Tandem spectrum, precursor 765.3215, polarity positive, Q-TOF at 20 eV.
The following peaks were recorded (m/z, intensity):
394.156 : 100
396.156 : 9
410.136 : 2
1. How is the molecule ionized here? [2M+Na]+
2. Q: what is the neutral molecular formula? C20H25N3O2S
